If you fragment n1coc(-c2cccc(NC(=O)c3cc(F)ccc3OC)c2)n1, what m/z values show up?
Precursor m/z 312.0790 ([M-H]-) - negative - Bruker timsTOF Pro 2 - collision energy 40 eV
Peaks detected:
**major (over 30%)** 95.031 [C6H4F-] 143.025 [C8H3N2O-] 269.074
**minor (up to 5%)** 117.045 [C7H5N2-] 253.037
CCS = 173.0
